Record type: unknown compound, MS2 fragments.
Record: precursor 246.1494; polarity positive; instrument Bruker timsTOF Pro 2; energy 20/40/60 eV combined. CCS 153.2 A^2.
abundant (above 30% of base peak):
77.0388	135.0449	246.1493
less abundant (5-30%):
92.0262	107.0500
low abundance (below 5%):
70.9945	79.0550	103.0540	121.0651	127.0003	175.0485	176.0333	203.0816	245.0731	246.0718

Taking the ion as [M+H-H2O]+, the neutral mass is 246.1494 + 17.0033 = 263.1527 Da.
How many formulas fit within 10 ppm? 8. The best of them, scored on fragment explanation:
C8H21N7OS -0.5 ppm, 87%
C15H21NO3 +2.1 ppm, 93%
C10H22ClN5O +5.3 ppm, 70%
C9H22N5O2P +6.0 ppm, 92%
C8H18FN7O2 +7.9 ppm, 93%
Equal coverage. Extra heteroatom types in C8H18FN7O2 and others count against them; C15H21NO3 stands (+2.1 ppm, RDBE 6).
Going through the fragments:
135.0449 C8H7O2+, loss of C7H13N; methylenedioxybenzyl or methoxybenzoyl
107.0500 C7H7O+, loss of C8H13NO
92.0262 C6H4O+, loss of C9H16NO
77.0388 C6H5+, loss of C9H15NO2; phenyl
Observed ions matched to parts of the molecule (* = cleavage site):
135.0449 *C(=O)c1ccc(OC)cc1
107.0500 *c1ccc(OC)cc1
92.0262 *Oc1ccc(*)cc1
77.0388 *c1ccc(*)cc1
Compound: COc1ccc(C(=O)N2CCCCC2C(C)O)cc1; Formula: C15H21NO3
